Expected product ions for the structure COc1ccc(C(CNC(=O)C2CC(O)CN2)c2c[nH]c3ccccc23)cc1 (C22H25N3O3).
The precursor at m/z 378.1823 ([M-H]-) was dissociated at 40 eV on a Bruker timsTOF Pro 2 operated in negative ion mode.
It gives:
abundant (above 30% of base peak): m/z 129.0670 [C5H9N2O2-] / 220.0766 [C15H10NO-] / 221.0846 [C15H11NO-]
less abundant (5-30%): m/z 111.0565 [C5H7N2O-] / 236.1079 [C16H14NO-] / 378.1827 [C22H24N3O3-]
low abundance (below 5%): m/z 248.1075 [C17H14NO-]
